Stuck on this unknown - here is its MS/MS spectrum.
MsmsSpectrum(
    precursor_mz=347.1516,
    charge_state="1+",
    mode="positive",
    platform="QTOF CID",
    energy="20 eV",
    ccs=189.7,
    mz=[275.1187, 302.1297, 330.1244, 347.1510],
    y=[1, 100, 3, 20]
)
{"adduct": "[M+H]+", "neutral_losses": "CH3NO (formamide (or NH3 + CO)) to 302.1297", "formula": "C20H18N4O2", "smiles": "c1(C(C)(NC(=O)c2cnnc(-c3ccccc3)c2)C(N)=O)ccccc1"}
